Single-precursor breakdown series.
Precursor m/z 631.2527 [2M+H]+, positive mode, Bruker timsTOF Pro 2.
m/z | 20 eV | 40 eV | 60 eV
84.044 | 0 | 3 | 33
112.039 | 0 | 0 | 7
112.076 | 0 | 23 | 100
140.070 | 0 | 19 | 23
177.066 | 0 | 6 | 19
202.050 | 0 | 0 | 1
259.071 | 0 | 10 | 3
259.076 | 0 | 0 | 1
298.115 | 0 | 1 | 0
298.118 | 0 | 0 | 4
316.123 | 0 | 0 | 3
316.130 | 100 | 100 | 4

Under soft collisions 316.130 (C16H18N3O4+) leads; under hard collisions 112.076 (C6H10NO+) leads.
1. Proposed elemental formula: C16H17N3O4
2. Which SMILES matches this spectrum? CCN1CC(C(=O)Nc2cccc3c2C(=O)N(C)C3=O)CC1=O
